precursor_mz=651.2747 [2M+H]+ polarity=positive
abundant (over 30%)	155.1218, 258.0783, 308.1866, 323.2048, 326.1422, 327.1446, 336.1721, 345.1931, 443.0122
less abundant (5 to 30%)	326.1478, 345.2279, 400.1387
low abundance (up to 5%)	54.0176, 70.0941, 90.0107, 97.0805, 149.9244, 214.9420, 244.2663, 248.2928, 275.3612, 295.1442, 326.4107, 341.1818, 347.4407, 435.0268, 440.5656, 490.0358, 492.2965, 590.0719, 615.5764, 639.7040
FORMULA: C16H23NO4S
FRAGMENTS: 326.1422 C16H24NO4S+, 258.0783 C11H16NO4S+
GROUPS: sulfone; alcohol; secondary amine; benzene ring
SMILES: O=S(=O)(CCO)c1ccc(CNC2COC3(CCC3)C2)cc1
INSTRUMENT: Bruker timsTOF Pro 2
COLLISION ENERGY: 20/40/60 eV combined
CCS: 237.8
